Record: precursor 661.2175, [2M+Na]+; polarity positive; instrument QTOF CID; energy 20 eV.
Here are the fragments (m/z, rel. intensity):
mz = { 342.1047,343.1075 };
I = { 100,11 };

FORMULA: C13H16F3N3O3
